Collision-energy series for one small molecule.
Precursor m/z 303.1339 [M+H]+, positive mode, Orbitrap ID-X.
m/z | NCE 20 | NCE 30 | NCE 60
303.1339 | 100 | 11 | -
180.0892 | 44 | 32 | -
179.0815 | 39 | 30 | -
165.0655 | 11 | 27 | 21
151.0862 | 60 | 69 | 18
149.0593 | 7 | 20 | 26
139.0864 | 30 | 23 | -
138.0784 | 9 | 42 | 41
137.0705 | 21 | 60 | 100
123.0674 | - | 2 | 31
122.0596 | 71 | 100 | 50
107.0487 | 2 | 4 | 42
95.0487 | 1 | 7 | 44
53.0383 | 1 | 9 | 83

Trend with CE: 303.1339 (C16H19N2O4+) dominant early, 137.0705 (C7H9N2O+) dominant late.
{"fragments": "180.0892 C9H12N2O2+, 179.0815 C9H11N2O2+, 165.0655 C8H9N2O2+, 151.0862 C8H11N2O+, 149.0593 C9H9O2+, 139.0864 C7H11N2O+, 138.0784 C7H10N2O+, 137.0705 C7H9N2O+", "formula": "C16H18N2O4", "smiles": "COc1ccc(OCC(=O)NN=C(C)c2ccc(C)o2)cc1"}
